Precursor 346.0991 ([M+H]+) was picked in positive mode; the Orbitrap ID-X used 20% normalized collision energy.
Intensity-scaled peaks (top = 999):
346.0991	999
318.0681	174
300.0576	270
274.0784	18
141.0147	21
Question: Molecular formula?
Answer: C17H13F2N3O3
Question: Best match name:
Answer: ethyl 5-(2,6-difluorobenzamido)pyrazolo[1,5-a]pyridine-3-carboxylate
Question: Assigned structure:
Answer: CCOC(=O)c1cnn2ccc(NC(=O)c3c(F)cccc3F)cc12
